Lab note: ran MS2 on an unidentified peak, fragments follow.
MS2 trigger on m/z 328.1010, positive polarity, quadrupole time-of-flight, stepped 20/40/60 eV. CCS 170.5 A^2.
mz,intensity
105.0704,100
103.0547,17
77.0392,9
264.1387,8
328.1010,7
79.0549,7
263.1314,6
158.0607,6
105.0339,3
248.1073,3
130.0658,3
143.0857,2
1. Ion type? [M+H]+
2. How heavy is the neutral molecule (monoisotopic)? 327.0929
3. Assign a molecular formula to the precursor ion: C18H18NO3S+
4. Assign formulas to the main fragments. 158.0607 C10H8NO+; 105.0704 C8H9+; 103.0547 C8H7+; 79.0549 C6H7+; 77.0392 C6H5+
5. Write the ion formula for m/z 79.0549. C6H7+
6. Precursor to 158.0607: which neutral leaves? C8H10O2S
7. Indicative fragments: 77.0392 = phenyl
8. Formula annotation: C18H17NO3S
9. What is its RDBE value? 11
10. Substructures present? benzene ring
11. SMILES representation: n1c(CS(=O)(=O)Cc2ccccc2C)coc1-c1ccccc1
